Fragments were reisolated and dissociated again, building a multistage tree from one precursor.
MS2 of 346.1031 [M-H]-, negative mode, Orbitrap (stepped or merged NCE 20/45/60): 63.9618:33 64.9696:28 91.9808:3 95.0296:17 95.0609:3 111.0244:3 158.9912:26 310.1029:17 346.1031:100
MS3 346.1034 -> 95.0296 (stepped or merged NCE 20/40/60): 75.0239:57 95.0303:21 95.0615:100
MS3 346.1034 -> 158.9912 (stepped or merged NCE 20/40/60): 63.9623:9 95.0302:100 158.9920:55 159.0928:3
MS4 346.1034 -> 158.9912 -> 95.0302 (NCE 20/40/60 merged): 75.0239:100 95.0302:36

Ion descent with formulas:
C17H17FN3O2S- -(C11H13N3O2S)-> C6H4F-
So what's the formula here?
C17H18FN3O2S
Compound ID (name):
4-FLUORO-N-[(1-PROPYL-1H-1,3-BENZODIAZOL-5-YL)METHYL]BENZENE-1-SULFONAMIDE
Output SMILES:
C(CC)n1cnc2cc(CNS(=O)(=O)c3ccc(F)cc3)ccc21
